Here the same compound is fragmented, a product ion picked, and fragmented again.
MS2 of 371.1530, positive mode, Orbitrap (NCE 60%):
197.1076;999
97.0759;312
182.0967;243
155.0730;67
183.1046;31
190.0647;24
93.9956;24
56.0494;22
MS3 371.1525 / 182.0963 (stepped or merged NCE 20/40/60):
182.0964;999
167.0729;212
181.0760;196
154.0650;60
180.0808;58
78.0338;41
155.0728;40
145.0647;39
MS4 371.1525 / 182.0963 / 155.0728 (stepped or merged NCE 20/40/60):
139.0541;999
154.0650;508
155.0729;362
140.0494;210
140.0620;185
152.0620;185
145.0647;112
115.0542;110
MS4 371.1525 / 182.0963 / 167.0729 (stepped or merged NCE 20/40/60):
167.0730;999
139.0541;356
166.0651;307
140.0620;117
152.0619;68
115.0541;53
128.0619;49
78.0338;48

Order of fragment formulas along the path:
C19H23N4O2S+, minus C6H11N3O2S gives C13H12N+, minus C2H3 gives C11H9N+
C19H23N4O2S+, minus C6H11N3O2S gives C13H12N+, minus CH3 gives C12H9N+
1. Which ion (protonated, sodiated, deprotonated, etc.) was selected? [M+H]+
2. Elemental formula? C19H22N4O2S
3. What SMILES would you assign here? Cc1cnn(C)c1S(=O)(=O)N(C)C(C)c1cccc(-c2ccncc2)c1
